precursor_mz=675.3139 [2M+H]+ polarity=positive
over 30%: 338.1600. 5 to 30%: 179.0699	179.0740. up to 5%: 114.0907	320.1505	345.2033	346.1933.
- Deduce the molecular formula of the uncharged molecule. C17H23NO6
- Enter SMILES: CCOc1cc(C(=O)N(CC(=O)O)C2CCOCC2)ccc1OC
- What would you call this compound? 2-[1-(3-ethoxy-4-methoxyphenyl)-N-(oxan-4-yl)formamido]acetic acid
- Instrument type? Bruker timsTOF Pro 2
- Energy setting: 20 eV
- Collision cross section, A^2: 256.4
